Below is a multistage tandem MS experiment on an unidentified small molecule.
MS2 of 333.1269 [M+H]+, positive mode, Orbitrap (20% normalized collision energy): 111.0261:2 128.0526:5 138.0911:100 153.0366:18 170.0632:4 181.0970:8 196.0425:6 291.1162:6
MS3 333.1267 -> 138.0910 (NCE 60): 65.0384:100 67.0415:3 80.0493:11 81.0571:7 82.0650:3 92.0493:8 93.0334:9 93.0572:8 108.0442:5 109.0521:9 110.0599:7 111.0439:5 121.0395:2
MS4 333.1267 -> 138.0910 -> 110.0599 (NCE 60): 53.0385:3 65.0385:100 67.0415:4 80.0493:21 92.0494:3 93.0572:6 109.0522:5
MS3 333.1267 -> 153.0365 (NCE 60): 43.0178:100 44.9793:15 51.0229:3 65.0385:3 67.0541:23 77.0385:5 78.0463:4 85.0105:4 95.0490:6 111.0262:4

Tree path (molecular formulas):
C17H21N2O3S+ -(C9H9NO2S)-> C8H12NO+ -(C2H4)-> C6H8NO+
C17H21N2O3S+ -(C9H12N2O2)-> C8H9OS+
1. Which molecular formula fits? C17H20N2O3S
2. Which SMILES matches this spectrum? CCOc1ccc(NC(=O)NCCc2ccc(C(C)=O)s2)cc1
